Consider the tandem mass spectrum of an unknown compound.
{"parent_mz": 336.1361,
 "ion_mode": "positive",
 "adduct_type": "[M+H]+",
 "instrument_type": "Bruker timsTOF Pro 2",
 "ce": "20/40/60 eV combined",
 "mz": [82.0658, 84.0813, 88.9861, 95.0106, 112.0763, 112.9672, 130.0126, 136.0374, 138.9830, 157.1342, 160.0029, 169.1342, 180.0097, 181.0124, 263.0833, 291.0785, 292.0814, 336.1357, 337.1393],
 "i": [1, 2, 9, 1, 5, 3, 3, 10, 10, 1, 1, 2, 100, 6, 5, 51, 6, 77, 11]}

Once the [M+H]+ adduct is accounted for, M = 336.1361 - 1.0073 = 335.1288 Da.
Tolerance 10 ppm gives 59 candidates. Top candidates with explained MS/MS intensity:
C16H18FN3O4 +2.1 ppm, 87%
C13H23Cl2N5O +2.6 ppm, 85%
C14H20F3N3OS +2.7 ppm, 93%
C12H23ClN5O2P +3.1 ppm, 85%
C12H17N9OS +3.4 ppm, 86%
Assigned: C14H20F3N3OS; ppm error +2.7; rings + double bonds 5.
Product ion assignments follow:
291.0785 C12H14F3N2OS+, loss of dimethylamine or ethylamine (C2H7N)
263.0833 C11H14F3N2S+, loss of C3H7NO
180.0097 C6H5F3NS+, loss of C8H16N2O
112.0763 C6H10NO+, loss of C8H11F3N2S
Hence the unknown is CCNC(=O)C1CCN(Cc2sc(C)nc2C(F)(F)F)CC1, corresponding to C14H20F3N3OS.
